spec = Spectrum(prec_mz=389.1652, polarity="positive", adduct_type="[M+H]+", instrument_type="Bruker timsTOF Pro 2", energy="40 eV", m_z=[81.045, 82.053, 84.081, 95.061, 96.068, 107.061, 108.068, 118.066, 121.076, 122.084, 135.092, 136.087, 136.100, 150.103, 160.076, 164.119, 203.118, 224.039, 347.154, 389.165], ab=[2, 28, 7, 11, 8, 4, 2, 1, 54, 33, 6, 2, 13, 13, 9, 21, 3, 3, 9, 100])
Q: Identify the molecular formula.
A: C19H24N4O3S
Q: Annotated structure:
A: CC(=O)N1CCc2ccc(S(=O)(=O)N(C)CC3CCc4nccn4C3)cc21
